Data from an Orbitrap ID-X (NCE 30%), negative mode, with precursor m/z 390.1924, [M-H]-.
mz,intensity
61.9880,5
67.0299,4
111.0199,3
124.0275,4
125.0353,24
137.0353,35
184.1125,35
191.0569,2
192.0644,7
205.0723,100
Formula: C22H25N5O2
Fragments: 205.0723 C9H9N4O2-, 192.0644 C8H8N4O2-, 184.1125 C13H14N-, 137.0353 C6H5N2O2-, 125.0353 C5H5N2O2-
Class: Indoles and derivatives / Pyrroloindoles
Smiles: C=CC(C)(C)C12CC3C(=O)NC(Cc4cnc[nH]4)C(=O)N3C1Nc1ccccc12
Name: 3,12-Dihydroroquefortine
